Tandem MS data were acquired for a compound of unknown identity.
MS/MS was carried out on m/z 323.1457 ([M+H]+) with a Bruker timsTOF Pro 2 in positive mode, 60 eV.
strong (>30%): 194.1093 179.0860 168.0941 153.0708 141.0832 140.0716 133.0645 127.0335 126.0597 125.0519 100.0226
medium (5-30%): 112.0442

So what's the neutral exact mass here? 322.1376. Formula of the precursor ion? C14H20FN6S+. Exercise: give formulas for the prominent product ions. 168.0941 C8H11FN3+; 127.0335 C5H7N2S+; 126.0597 C6H7FN2+. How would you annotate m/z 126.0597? C6H7FN2+. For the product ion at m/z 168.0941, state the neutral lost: C6H9N3S. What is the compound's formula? C14H19FN6S. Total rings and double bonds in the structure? 8. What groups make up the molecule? aniline nitrogen; piperazine; pyrimidine; aryl fluoride. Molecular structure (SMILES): CCc1nsc(N2CCN(c3ncnc(CC)c3F)CC2)n1. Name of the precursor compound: 4-ethyl-6-[4-(3-ethyl-1,2,4-thiadiazol-5-yl)piperazin-1-yl]-5-fluoropyrimidine.
